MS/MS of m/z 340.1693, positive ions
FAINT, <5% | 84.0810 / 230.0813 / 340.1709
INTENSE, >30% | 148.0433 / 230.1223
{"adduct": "[M+H]+", "formula": "C16H25N3O3S", "rdbe": "6", "smiles": "c1(OC2CCCN(S(=O)(=O)C3CCCCC3)C2)ccc(C)nn1", "instrument": "Orbitrap ID-X", "collision_energy": "NCE 15%"}
